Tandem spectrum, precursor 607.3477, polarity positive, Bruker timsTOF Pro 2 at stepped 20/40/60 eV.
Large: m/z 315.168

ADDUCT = [2M+Na]+
FORMULA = C16H24N2O3
RDBE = 6
